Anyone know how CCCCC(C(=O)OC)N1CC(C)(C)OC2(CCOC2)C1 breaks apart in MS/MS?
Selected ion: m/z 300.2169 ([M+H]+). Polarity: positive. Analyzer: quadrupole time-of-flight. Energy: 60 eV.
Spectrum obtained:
HIGH (30-100%): 84.0816 | MID (5-30%): 82.0660 83.0500 98.0970 108.0816 140.1440 | LOW (0-5%): 70.0659 72.0818 79.0548 80.0504 81.0711 96.0813
